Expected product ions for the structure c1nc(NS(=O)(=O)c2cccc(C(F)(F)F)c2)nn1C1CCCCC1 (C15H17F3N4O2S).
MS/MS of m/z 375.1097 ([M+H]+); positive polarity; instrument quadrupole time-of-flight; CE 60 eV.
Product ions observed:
227.0549 12
225.0593 5
207.0485 13
205.0525 5
200.0441 19
199.0489 4
192.9940 4
189.0575 8
187.0485 37
180.0385 6
173.0326 16
169.0516 3
167.0423 5
160.0369 3
147.0361 10
145.0267 100
126.0280 7
125.0207 4
95.0323 4
84.0440 88
